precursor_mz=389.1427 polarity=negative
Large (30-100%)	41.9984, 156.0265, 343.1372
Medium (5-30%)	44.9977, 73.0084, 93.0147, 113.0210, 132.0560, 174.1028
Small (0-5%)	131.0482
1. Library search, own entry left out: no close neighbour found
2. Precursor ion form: [M+HCOO]-
3. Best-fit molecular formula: C18H18F2N4O
4. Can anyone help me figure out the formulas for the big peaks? 343.1372 C18H17F2N4O-; 156.0265 C7H4F2NO-; 132.0560 C7H6N3-; 93.0147 C6H2F-; 41.9984 CNO-
5. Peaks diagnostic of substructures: 41.9984 = cyanate
6. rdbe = 11
7. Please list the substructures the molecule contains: amide; benzene ring; pyridine; imidazole; aryl fluoride
8. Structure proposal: CCCn1c(CCNC(=O)c2cc(F)cc(F)c2)nc2cccnc21
9. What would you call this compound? 3,5-DIFLUORO-N-(2-{3-PROPYL-3H-IMIDAZO[4,5-B]PYRIDIN-2-YL}ETHYL)BENZAMIDE
10. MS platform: Orbitrap ID-X, MSn scans merged into one pseudo-MS2
11. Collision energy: stepped or merged NCE 15/20/40/60
